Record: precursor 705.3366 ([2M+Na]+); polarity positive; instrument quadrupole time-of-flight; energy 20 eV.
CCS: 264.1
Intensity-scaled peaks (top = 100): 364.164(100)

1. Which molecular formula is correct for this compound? C19H23N3O3
